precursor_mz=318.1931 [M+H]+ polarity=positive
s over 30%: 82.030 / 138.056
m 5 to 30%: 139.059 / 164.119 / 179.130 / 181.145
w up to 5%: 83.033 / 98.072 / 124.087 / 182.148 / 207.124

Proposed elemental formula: C16H23N5O2. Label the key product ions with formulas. 181.145 C9H17N4+, 179.130 C9H15N4+, 164.119 C9H14N3+, 138.056 C7H8NO2+, 82.030 C4H4NO+. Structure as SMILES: [nH]1nc(C2CCN(C(=O)c3c(C)noc3CC)CC2)nc1CC. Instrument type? Bruker timsTOF Pro 2. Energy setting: 40 eV. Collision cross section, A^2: 174.5.
